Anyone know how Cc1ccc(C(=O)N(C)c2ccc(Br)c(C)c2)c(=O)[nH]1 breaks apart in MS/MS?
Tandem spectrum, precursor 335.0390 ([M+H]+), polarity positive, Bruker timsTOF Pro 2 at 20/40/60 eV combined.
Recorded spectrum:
| Product m/z | Intensity % |
| ---: | ---: |
| 80.050 | 7 |
| 108.045 | 11 |
| 136.040 | 100 |
| 335.039 | 2 |
CCS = 167.1
